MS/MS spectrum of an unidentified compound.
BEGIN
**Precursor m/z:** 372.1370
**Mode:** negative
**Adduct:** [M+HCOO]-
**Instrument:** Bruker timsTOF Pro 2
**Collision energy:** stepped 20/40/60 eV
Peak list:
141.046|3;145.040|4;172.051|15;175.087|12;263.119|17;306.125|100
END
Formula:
C18H18FN3O2
Identify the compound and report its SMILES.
N#Cc1ccc(F)c(CNC(=O)NC(CO)Cc2ccccc2)c1
